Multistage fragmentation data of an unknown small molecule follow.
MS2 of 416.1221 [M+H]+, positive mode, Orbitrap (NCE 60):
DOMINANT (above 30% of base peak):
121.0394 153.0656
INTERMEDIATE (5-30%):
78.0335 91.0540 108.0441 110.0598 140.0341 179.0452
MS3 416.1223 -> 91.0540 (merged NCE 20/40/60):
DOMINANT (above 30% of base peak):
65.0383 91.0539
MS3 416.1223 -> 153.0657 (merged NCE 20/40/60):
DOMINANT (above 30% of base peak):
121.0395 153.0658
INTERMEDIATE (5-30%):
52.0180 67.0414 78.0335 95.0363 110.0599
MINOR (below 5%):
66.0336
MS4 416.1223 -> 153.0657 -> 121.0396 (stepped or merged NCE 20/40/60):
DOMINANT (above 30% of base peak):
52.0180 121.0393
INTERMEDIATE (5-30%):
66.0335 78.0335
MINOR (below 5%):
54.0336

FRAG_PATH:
C21H17F3N3O3+ -(C14H8F3NO)-> C7H9N2O2+ -(CH4O)-> C6H5N2O+
Q: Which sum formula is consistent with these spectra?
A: C21H16F3N3O3
Q: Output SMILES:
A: COc1ccncc1C(=O)NC(=O)Nc1ccc(-c2ccccc2)c(C(F)(F)F)c1
Q: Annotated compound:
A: S1P1 Agonist III
